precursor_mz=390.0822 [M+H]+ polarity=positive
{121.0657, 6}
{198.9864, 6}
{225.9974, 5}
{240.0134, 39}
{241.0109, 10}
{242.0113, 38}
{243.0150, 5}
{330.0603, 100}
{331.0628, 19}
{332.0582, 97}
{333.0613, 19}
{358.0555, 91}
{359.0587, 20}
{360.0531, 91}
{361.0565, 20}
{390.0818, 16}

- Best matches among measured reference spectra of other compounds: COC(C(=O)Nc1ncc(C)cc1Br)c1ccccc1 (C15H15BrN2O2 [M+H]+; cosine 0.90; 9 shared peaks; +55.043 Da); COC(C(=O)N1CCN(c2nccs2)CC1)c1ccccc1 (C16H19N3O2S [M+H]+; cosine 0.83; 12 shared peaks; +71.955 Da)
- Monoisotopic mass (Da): 389.0739
- Deduce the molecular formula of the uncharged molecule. C18H20BrN3O2
- Which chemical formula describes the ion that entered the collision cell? C18H21BrN3O2+
- Mass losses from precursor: CH4O (methanol) to 358.0555
- Which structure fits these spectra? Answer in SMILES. COC(C(=O)N1CCN(c2ccc(Br)cn2)CC1)c1ccccc1
- What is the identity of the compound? 1-[4-(5-bromopyridin-2-yl)piperazin-1-yl]-2-methoxy-2-phenylethan-1-one
- Instrument: Bruker timsTOF Pro 2
- CE: 20 eV
- CCS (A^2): 177.8
